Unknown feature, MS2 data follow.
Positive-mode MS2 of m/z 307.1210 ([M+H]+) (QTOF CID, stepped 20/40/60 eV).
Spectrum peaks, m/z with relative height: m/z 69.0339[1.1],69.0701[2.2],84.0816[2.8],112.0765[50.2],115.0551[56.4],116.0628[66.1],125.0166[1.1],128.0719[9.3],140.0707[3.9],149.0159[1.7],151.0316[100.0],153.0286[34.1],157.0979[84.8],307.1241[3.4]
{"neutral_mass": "306.1135", "precursor_ion": "C16H20ClN2O2+", "diagnostic_ions": "84.0816 = tetrahydropyridinium (piperidine type)", "formula": "C16H19ClN2O2", "rdbe": "8", "smiles": "c12c(Cl)cccc1C(NC(=O)C1(C)CCC(=O)NC1)CC2"}
